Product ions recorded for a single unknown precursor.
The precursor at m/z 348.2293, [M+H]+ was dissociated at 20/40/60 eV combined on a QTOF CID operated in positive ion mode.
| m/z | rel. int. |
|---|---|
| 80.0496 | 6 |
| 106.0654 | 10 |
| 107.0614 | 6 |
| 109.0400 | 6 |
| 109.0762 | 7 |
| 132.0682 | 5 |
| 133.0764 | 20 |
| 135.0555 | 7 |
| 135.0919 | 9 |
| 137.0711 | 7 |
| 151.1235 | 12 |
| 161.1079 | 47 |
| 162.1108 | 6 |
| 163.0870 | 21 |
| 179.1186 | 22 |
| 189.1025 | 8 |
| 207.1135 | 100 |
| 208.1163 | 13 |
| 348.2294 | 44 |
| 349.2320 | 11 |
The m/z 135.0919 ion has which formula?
C8H11N2+
Product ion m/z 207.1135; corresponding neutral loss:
C8H15NO
Deduce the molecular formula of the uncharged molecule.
C19H29N3O3
Double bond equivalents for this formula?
7
What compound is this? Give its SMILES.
CCn1cc(C(=O)NC2C3CCCC3C2OC)c(C2CCOCC2)n1
